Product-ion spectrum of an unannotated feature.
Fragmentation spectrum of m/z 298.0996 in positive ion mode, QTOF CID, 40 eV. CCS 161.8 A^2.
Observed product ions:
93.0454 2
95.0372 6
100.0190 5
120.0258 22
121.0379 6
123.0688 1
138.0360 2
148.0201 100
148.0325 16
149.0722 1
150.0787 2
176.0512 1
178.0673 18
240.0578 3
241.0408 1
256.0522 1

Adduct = [M+H]+
Neutral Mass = 297.0914
Precursor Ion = C16H13FN3O2+
Fragments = 240.0578 C13H7FN3O+, 178.0673 C10H9FNO+, 148.0201 C8H3FNO+, 121.0379 C6H5N2O+, 120.0258 C7H3FN+
Formula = C16H12FN3O2
Rdbe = 12
Smiles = CC1CN(C(=O)c2cccc(F)c2C#N)c2cccnc2O1
